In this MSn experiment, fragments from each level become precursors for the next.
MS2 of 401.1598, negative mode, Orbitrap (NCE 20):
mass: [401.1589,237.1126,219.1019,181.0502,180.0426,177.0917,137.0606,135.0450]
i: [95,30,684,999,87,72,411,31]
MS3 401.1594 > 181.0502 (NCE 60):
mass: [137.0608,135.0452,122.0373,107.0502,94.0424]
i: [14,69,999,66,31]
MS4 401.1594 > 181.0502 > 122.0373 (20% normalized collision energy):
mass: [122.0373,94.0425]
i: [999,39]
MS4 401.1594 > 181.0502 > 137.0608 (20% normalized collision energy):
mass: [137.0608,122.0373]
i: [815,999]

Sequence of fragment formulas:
C22H25O7- -(C13H16O3)-> C9H9O4- -(C2H3O2)-> C7H6O2-
C22H25O7- -(C13H16O3)-> C9H9O4- -(CO2)-> C8H9O2-
ADDUCT	[M-H]-
FORMULA	C22H26O7
CLASS	Azaphilones
SMILES	CCCC1=CC2=C(CO1)C(=O)C(C)(O)C(OC(=O)c1c(C)cc(OC)cc1O)C2
